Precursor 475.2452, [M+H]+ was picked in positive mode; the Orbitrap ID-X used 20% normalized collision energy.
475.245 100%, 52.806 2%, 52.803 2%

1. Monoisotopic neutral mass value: 474.2379
2. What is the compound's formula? C26H30N6O3
